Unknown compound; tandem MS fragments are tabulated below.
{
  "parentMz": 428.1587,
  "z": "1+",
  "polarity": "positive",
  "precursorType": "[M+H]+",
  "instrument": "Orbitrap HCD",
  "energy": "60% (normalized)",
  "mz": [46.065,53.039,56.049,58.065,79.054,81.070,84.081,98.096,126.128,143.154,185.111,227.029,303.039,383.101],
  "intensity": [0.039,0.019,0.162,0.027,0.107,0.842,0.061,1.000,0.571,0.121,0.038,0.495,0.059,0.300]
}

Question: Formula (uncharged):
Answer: C18H23F6N3S
Question: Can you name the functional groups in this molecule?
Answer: tertiary amine, benzene ring, trifluoromethyl
Question: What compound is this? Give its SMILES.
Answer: CN(C)C1CCCCC1NC(=S)NCc1cc(C(F)(F)F)cc(C(F)(F)F)c1
